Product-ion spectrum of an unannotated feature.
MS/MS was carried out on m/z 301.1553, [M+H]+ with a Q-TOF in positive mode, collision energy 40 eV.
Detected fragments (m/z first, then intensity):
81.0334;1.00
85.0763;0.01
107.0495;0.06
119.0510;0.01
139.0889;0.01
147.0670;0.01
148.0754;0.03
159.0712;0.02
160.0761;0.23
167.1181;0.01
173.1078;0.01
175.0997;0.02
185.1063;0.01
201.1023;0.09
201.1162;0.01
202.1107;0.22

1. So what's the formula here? C17H20N2O3
2. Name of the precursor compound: 1-{4-[(furan-2-yl)methyl]piperazin-1-yl}-2-(2-hydroxyphenyl)ethan-1-one
3. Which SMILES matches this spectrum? O=C(Cc1ccccc1O)N1CCN(Cc2ccco2)CC1
